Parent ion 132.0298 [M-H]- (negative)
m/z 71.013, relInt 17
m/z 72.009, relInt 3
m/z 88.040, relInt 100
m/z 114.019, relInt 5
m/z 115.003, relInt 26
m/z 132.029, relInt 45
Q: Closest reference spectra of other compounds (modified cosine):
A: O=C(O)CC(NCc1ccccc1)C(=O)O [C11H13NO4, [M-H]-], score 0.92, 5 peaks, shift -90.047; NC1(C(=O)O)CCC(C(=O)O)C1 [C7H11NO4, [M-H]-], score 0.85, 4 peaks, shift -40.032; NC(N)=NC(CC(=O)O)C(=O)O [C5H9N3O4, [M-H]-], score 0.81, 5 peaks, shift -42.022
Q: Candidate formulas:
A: C4H7NO4 (-3.2 ppm)
Q: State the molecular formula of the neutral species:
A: C4H7NO4
Q: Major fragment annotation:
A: 115.003 C4H3O4-; 114.019 C4H4NO3-; 88.040 C3H6NO2-; 71.013 C3H3O2-
Q: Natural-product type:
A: Amino acids and Peptides / Small peptides / Aminoacids
Q: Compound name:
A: L-aspartic acid
Q: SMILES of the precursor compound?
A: NC(CC(=O)O)C(=O)O
Q: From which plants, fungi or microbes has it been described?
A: Caenorhabditis elegans, Homo sapiens, Escherichia coli, Chondria armata, among others
Q: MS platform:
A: Orbitrap ID-X
Q: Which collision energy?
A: merged NCE 20/30/60
